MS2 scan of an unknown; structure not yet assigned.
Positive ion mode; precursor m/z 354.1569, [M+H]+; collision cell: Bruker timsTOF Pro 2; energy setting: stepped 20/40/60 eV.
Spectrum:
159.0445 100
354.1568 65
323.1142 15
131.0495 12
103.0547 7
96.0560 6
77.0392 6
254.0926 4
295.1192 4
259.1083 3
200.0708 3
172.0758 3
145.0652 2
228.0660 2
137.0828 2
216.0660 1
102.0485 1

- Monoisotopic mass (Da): 353.1488
- Write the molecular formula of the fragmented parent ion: C18H20N5O3+
- Assign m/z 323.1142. C17H15N4O3+
- Structurally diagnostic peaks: 77.0392 = phenyl
- Neutral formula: C18H19N5O3
- IHD? 12
- Structural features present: amide, benzene ring, furan
- 2D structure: N1(C(=O)c2coc3c(C)cccc23)Cc2nnc(C)n2CC1C(=O)NC
- Name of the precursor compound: N,3-dimethyl-7-(7-methyl-1-benzofuran-3-carbonyl)-5H,6H,7H,8H-[1,2,4]triazolo[4,3-a]pyrazine-6-carboxamide
